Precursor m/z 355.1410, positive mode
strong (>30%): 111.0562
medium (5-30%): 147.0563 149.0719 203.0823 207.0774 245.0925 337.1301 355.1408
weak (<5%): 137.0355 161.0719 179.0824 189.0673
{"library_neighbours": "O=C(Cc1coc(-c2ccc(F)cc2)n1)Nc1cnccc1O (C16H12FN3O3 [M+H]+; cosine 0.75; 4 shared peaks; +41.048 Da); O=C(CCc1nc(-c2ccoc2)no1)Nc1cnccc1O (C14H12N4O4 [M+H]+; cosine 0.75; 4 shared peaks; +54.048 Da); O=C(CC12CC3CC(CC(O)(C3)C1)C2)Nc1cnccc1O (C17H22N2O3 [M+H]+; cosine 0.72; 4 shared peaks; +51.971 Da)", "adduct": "[M+H]+", "neutral_mass": "354.1328", "formula": "C18H18N4O4", "fragments": "337.1301 C18H17N4O3+; 147.0563 C8H7N2O+; 111.0562 C5H7N2O+", "groups": "amide; methoxy; benzene ring; pyridine", "smiles": "C(=O)(CCCc1nc(-c2ccc(OC)cc2)no1)Nc1ccncc1O", "name": "N-(3-hydroxypyridin-4-yl)-4-[3-(4-methoxyphenyl)-1,2,4-oxadiazol-5-yl]butanamide", "instrument": "Bruker timsTOF Pro 2", "collision_energy": "20/40/60 eV combined", "ccs": "180.2"}
